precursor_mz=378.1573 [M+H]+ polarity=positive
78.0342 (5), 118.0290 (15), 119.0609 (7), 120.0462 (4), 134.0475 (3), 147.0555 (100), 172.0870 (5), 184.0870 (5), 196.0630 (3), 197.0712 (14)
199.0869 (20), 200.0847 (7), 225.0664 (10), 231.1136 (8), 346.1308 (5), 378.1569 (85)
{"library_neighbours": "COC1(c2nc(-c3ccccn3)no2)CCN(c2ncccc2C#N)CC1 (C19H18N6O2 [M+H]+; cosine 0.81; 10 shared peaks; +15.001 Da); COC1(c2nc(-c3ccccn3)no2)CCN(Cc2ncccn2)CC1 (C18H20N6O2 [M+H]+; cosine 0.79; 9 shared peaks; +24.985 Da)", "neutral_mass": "377.1488", "formula": "C20H19N5O3", "rdbe": "14", "smiles": "COC1(c2nc(-c3ccccn3)no2)CCN(c2nccc3occc23)CC1", "name": "2-[5-(1-{furo[3,2-c]pyridin-4-yl}-4-methoxypiperidin-4-yl)-1,2,4-oxadiazol-3-yl]pyridine", "instrument": "Bruker timsTOF Pro 2", "collision_energy": "stepped 20/40/60 eV", "ccs": "182.1"}
